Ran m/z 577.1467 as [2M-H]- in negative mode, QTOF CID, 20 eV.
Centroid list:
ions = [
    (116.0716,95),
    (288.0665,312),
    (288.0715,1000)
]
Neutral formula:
C12H16FNO4S
Major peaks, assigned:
288.0715 C12H15FNO4S-; 116.0716 C5H10NO2-
Structural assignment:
C(CC)N(CC(=O)O)S(=O)(=O)Cc1cccc(F)c1
Name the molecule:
2-[N-propyl(3-fluorophenyl)methanesulfonamido]acetic acid
